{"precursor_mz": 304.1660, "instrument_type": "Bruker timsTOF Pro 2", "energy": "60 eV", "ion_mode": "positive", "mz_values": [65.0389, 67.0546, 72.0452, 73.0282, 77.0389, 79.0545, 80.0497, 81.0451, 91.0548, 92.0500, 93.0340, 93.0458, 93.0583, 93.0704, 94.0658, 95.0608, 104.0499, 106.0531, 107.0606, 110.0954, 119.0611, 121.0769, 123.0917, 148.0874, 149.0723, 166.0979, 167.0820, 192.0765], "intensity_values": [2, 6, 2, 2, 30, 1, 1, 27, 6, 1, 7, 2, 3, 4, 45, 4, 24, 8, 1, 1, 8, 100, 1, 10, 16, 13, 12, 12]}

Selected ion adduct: [M+H]+. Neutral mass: 303.1583. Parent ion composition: C16H22N3O3+. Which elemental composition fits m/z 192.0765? C9H10N3O2+. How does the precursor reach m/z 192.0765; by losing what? C7H12O. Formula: C16H21N3O3. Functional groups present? carboxylic acid, amide, imidazole. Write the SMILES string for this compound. O=C(NC1C2CCC(C2)C1C(=O)O)C1CCn2cncc2C1.
